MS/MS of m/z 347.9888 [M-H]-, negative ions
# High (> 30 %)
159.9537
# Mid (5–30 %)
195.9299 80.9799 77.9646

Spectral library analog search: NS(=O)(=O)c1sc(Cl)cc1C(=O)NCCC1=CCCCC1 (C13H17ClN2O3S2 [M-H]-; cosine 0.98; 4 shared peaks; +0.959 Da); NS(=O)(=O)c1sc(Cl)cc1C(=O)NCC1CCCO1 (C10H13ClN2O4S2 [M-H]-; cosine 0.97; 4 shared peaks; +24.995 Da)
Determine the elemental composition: C11H12ClN3O4S2
Annotate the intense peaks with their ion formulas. 195.9299 C4H3ClNO2S2-, 159.9537 C4H2NO2S2-, 80.9799 C4HS-, 77.9646 NO2S-
Compound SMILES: Cc1noc(C)c1CNC(=O)c1cc(Cl)sc1S(N)(=O)=O
MS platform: Bruker timsTOF Pro 2
Energy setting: 40 eV
Collision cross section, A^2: 182.0
